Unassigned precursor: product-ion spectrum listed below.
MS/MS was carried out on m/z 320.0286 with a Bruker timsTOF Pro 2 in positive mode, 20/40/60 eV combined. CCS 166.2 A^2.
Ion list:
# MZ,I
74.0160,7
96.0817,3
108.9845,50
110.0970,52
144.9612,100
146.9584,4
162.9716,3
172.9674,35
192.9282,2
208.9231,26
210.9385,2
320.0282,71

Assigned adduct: [M+H-H2O]+. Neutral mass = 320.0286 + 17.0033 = 337.0319 Da.
106 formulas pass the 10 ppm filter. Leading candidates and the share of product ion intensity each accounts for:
C10H16N3O4PS2 -0.3 ppm, 88%
C11H16ClN3O3S2 -0.8 ppm, 88%
C13H17Cl2NO3S +3.8 ppm, 86%
The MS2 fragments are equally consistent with C13H17Cl2NO3S and with C10H16N3O4PS2; C13H17Cl2NO3S is the formula (+3.8 ppm, RDBE 5).
How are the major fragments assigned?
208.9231 C6H3Cl2O2S+, loss of C7H13N
144.9612 C6H3Cl2+, loss of C7H13NO2S
110.0970 C7H12N+, loss of C6H4Cl2O2S
108.9845 C6H2Cl+, loss of C7H14ClNO2S
96.0817 C6H10N+, loss of C7H6Cl2O2S
74.0160 C6H2+, loss of C7H14Cl2NO2S
Proposed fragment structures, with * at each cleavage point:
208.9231 *S(=O)(=O)c1ccc(Cl)c(Cl)c1
144.9612 *c1ccc(Cl)c(Cl)c1
110.0970 *N1CCCC1C(*)(C)C
This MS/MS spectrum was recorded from CC(C)(O)C1CCCN1S(=O)(=O)c1ccc(Cl)c(Cl)c1, which has the formula C13H17Cl2NO3S.
